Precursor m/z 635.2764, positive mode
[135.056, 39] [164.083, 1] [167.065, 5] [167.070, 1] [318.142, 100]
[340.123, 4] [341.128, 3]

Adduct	[2M+H]+
Formula	C17H17F2N3O
Precursor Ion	C34H35F4N6O2+
Fragments	167.065 C10H9F2+
Smiles	n1[nH]c2c(c1C(=O)N1CCCC1c1ccc(F)c(F)c1)CCC2
Instrument	Bruker timsTOF Pro 2
Collision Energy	20/40/60 eV combined
Ccs	243.8
